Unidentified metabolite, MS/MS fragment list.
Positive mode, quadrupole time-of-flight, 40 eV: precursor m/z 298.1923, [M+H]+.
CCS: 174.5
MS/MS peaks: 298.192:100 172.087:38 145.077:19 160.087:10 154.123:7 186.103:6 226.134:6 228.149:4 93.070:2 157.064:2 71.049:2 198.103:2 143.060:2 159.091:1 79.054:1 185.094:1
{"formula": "C18H23N3O", "smiles": "Cc1ccc2ncnc(N3CCC(C4CCCO4)CC3)c2c1"}
